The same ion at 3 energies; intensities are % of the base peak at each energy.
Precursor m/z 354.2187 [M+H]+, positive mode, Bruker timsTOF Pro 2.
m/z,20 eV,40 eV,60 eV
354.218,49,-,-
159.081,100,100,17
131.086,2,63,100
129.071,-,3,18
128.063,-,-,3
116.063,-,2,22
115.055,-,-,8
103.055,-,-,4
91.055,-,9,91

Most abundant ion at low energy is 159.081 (C11H11O+); at high energy it is 131.086 (C10H11+).
1. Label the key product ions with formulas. 159.081 C11H11O+, 131.086 C10H11+, 129.071 C10H9+, 116.063 C9H8+, 91.055 C7H7+
2. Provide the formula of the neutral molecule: C21H27N3O2
3. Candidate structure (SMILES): CC(C)c1nc(C2CCCN(C(=O)c3cccc4c3CCCC4)C2)no1
